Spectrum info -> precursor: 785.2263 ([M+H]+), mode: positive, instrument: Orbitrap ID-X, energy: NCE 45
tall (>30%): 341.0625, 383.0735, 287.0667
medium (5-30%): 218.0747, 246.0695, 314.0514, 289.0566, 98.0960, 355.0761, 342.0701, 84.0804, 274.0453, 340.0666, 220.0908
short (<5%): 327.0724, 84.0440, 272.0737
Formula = C38H37ClN8O7S
Name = dBET1
Smiles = Cc1sc2c(c1C)C(c1ccc(Cl)cc1)=NC(CC(=O)NCCCCNC(=O)COc1cccc3c1C(=O)N(C1CCC(=O)NC1=O)C3=O)c1nnc(C)n1-2
